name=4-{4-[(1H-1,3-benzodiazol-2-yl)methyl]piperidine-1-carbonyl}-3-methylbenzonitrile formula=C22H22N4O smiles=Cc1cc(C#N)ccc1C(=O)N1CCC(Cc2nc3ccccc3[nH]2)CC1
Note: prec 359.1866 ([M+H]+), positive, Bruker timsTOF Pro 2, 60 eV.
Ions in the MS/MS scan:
"116.0503","1.00"
"144.0453","0.35"
"89.0390","0.30"
"132.0685","0.06"
"131.0613","0.03"
CCS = 192.3
